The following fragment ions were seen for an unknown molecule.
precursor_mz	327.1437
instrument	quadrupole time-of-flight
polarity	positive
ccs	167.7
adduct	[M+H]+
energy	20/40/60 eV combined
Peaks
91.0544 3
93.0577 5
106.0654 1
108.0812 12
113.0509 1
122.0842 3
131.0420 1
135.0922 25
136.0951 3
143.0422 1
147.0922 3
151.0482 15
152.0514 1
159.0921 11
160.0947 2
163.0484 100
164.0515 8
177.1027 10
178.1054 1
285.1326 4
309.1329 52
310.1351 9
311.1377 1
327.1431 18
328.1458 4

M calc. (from [M+H]+): 327.1437 - 1.0073 = 326.1364 Da
47 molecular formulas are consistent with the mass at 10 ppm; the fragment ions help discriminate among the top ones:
C15H17F3N4O +3.0 ppm, 93%
C13H14N10O +3.7 ppm, 88%
C9H19FN6O6 +4.3 ppm, 77%
Note: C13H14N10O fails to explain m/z 113.0509, but C15H17F3N4O accounts for it as C5H6FN2+.
Formula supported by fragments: C15H17F3N4O, +3.0 ppm, RDBE 8.
The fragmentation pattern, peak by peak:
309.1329 C15H16F3N4+, loss of water (H2O)
163.0484 C6H6F3N2+, loss of C9H12N2O
151.0482 C5H6F3N2+, loss of C10H12N2O
135.0922 C8H11N2+, loss of C7H7F3N2O
108.0812 C7H10N+, loss of C8H8F3N3O
Annotated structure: N-[4-methyl-2-({[1-(2,2,2-trifluoroethyl)-1H-imidazol-2-yl]methyl}amino)phenyl]acetamide (C15H17F3N4O), c1(CNc2cc(C)ccc2NC(C)=O)nccn1CC(F)(F)F
